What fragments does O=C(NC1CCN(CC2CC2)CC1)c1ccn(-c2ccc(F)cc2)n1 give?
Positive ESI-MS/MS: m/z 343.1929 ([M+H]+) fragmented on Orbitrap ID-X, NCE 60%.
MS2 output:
mass_to_charge <- c(55.0540, 56.0492, 67.0539, 84.0804, 110.0962, 138.1274, 189.0457, 207.0563)
abundance <- c(100.0, 19.0, 7.2, 58.7, 6.6, 20.3, 18.3, 29.5)
